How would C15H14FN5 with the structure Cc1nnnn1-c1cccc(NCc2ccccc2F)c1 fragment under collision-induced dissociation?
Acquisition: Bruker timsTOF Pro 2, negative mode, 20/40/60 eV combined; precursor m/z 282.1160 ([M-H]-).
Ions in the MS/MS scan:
95.030:29[C6H4F-] 95.035:6 104.039:6 143.060:8 144.055:4[C8H6N3-] 145.063:100 158.074:31 232.088:7 233.093:8 252.092:5 282.117:81[C15H13FN5-]
CCS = 167.5
